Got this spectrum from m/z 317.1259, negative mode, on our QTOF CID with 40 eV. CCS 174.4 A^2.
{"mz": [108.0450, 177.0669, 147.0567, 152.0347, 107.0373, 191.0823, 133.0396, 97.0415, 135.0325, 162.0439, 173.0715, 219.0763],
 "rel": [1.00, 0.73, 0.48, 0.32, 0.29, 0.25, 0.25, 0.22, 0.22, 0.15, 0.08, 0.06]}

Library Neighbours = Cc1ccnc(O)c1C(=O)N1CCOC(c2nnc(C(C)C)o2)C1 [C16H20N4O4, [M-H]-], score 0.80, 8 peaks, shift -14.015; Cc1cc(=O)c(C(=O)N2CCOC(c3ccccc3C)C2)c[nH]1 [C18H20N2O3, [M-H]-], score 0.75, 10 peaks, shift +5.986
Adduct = [M-H]-
Candidate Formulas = C15H18N4O4 (+1.2 ppm), C10H21F3N4O2S (-1.7 ppm), C14H23ClN2O4 (-4.6 ppm), C14H21F2N2O2P (+7.2 ppm), C15H23FO4S (+9.6 ppm); 44 CHNOPSFCl formulas within 10 ppm
Formula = C15H18N4O4
Fragments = 191.0823 C10H11N2O2-, 177.0669 C9H9N2O2-, 173.0715 C10H9N2O-, 162.0439 C8H6N2O2-, 147.0567 C8H7N2O-, 108.0450 C6H6NO-, 97.0415 C4H5N2O-
Smiles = CCc1nnc(C2CN(C(=O)c3cncc(C)c3O)CCO2)o1
Name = 3-[2-(5-ethyl-1,3,4-oxadiazol-2-yl)morpholine-4-carbonyl]-5-methylpyridin-4-ol
